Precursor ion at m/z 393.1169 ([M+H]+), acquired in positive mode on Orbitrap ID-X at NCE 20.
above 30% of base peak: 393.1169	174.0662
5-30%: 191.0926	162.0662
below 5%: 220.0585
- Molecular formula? C18H15F3N4O3
- Deduced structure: O=C(Cc1ccc(OC(F)(F)F)cc1)N1CCc2nc3cc[nH]n3c(=O)c2C1
- Identified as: 7-{2-[4-(trifluoromethoxy)phenyl]acetyl}-5,6,7,8-tetrahydropyrazolo[1,5-a]pyrido[4,3-d]pyrimidin-9(1H)-one
